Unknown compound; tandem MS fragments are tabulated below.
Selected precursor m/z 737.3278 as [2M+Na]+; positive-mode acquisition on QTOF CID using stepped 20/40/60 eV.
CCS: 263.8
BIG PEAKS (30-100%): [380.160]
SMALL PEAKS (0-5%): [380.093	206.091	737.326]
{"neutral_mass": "357.1689", "formula": "C19H23N3O4", "smiles": "COC1CC(c2nnc(C)o2)N(C(=O)c2ccccc2OC2CCC2)C1"}
